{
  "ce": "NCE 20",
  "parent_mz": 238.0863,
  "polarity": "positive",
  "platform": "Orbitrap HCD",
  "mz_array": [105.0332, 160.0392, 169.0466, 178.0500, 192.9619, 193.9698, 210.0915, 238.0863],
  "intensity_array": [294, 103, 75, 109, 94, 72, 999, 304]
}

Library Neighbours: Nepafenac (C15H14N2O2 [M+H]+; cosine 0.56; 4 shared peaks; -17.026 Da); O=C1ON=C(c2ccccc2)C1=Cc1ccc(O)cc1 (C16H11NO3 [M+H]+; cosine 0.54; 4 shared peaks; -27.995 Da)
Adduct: [M+H-H2O]+
Formula: C15H13NO3
Precursor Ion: C15H12NO2+
Fragments: 210.0915 C14H12NO+, 160.0392 C9H6NO2+, 105.0332 C7H5O+
Neutral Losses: CO (carbon monoxide) to 210.0915, C6H6 (benzene) to 160.0392
Class: Benzene and substituted derivatives / Benzophenones
Name: Amfenac
Smiles: Nc1c(CC(=O)O)cccc1C(=O)c1ccccc1
